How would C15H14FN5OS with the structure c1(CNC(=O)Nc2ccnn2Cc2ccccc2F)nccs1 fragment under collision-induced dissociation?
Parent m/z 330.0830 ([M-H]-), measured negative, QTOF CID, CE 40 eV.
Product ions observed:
(140.0475, 7); (140.0512, 9); (142.0664, 23); (168.0570, 24); (170.0723, 100); (170.9883, 3)
CCS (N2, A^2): 196.3
